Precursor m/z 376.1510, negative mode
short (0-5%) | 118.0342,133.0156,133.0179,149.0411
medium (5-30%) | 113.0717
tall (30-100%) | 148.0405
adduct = [M+HCOO]-
neutral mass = 331.1532
formula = C17H21N3O4
smiles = COc1cc(C#N)ccc1OCCCC(=O)N1CCC(C(N)=O)C1
instrument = Bruker timsTOF Pro 2
collision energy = 20 eV
ccs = 191.1
